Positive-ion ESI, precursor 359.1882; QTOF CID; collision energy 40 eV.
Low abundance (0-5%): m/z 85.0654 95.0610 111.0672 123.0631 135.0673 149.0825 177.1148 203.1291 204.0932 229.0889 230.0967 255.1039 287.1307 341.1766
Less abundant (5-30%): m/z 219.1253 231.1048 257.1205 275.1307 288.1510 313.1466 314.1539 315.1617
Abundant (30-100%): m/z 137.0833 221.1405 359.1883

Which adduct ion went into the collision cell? [M+H]+. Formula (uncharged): C19H23FN4O2. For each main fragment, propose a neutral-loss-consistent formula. 341.1766 C19H22FN4O+, 315.1617 C17H20FN4O+, 313.1466 C17H18FN4O+, 275.1307 C14H16FN4O+, 257.1205 C14H14FN4+, 231.1048 C12H12FN4+, 229.0889 C12H10FN4+, 204.0932 C11H11FN3+. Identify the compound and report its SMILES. C1OCCCC1Nc1ccnc(N2CCOC(c3ccc(F)cc3)C2)n1.
